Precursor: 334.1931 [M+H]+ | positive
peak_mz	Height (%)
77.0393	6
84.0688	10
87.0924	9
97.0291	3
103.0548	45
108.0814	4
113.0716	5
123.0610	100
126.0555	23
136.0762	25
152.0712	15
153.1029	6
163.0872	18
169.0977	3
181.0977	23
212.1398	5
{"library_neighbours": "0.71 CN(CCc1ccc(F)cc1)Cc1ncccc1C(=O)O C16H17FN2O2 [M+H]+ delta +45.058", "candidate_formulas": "C18H24FN3O2 (+1.7 ppm), C8H25F2N9OS (-3.8 ppm), C11H21F2N9O (+6.3 ppm); 27 CHNOPSFCl formulas within 10 ppm", "formula": "C18H24FN3O2", "precursor_ion": "C18H25FN3O2+", "smiles": "CNC(=O)C1(C(=O)N2CCN(C(C)c3cccc(F)c3)CC2)CC1", "name": "1-{4-[1-(3-fluorophenyl)ethyl]piperazine-1-carbonyl}-N-methylcyclopropane-1-carboxamide", "instrument": "Bruker timsTOF Pro 2", "collision_energy": "40 eV", "ccs": "176.3"}
